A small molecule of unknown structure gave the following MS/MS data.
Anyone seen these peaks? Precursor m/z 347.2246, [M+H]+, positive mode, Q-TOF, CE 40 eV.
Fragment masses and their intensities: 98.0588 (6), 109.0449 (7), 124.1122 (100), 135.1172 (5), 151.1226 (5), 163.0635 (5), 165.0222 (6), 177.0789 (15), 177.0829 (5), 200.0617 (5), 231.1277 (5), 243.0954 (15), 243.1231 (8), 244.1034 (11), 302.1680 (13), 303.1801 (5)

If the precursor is [M+H]+, then M = 347.2246 - 1.0073 = 346.2173 Da.
The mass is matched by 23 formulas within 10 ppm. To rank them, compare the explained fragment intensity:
C19H27FN4O +1.3 ppm, 88%
C17H32FN2O2P -3.5 ppm, 86%
C16H28F2N4O2 -2.0 ppm, 82%
C19H30N4S -5.2 ppm, 80%
Best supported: C19H27FN4O, mass error +1.3 ppm, RDBE 8.
Product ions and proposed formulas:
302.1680 C17H21FN3O+, loss of dimethylamine or ethylamine (C2H7N)
244.1034 C14H13FN2O+, loss of C5H15N2
243.0954 C14H12FN2O+, loss of C5H16N2
200.0617 C11H7FN3+, loss of C8H21NO
177.0829 C10H10FN2+, loss of C9H18N2O
124.1122 C8H14N+, loss of C11H14FN3O
109.0449 C7H6F+, loss of C12H22N4O; fluorobenzyl
Annotated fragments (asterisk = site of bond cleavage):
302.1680 *CC1CCN(C(C)c2nc(-c3ccc(C)c(F)c3)no2)CC1
124.1122 *CC1CCN(C(*)C)CC1
109.0449 *c1ccc(C)c(F)c1
On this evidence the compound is [(1-{1-[3-(3-fluoro-4-methylphenyl)-1,2,4-oxadiazol-5-yl]ethyl}piperidin-4-yl)methyl]dimethylamine (C19H27FN4O), SMILES n1oc(C(C)N2CCC(CN(C)C)CC2)nc1-c1ccc(C)c(F)c1.
